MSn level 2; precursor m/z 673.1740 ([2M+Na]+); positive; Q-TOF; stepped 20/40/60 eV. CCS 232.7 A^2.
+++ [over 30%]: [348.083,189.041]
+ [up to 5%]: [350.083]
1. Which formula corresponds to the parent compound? C16H14F3NO3
